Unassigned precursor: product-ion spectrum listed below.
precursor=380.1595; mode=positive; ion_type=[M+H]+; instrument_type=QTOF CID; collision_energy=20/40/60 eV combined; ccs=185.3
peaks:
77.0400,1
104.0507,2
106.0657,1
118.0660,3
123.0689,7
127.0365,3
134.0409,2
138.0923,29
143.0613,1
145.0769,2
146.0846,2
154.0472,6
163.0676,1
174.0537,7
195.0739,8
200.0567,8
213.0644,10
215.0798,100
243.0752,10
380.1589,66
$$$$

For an [M+H]+ ion, the uncharged species has mass 380.1595 - 1.0073 = 379.1522 Da.
Accurate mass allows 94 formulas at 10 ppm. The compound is C19H20F3N3O2 (+3.9 ppm, 10 rings plus double bonds).
With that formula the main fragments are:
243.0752 C11H10F3N2O+, loss of C8H11NO
215.0798 C10H10F3N2+, loss of C9H11NO2
213.0644 C10H8F3N2+, loss of C9H13NO2
200.0567 C9H7F3N2+, loss of C10H14NO2
174.0537 C8H7F3N+, loss of C11H14N2O2
Formula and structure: C19H20F3N3O2; COc1cccc(C)c1NC(=O)C1CCc2nc(C)nc(C(F)(F)F)c2C1
